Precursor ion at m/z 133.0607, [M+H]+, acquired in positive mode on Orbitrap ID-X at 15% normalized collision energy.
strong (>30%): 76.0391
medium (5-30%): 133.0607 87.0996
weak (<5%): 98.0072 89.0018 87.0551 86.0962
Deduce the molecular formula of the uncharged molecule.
C4H8N2O3
Identify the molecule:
Glycylglycine
Candidate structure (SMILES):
NCC(=O)NCC(=O)O
